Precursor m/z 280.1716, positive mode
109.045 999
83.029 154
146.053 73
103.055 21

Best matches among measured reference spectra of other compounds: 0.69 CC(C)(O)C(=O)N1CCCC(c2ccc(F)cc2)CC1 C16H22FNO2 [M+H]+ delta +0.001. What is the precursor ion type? [M+H]+. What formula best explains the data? C16H22FNO2. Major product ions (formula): 146.053 C10H7F+, 109.045 C7H6F+. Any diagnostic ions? 109.045 = fluorobenzyl. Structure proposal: CC(CC(=O)N1CC(C(C)O)C1)Cc1cccc(F)c1. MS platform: Bruker timsTOF Pro 2. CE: 60 eV. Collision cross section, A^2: 163.5.
